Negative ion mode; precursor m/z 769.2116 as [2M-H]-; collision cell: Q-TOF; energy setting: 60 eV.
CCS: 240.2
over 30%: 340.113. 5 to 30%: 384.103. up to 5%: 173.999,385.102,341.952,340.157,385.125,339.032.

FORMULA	C19H19N3O4S
SMILES	Cc1cc(C(=O)Nc2ccc3sc(C(=O)O)cc3c2)n(C2CCOCC2)n1
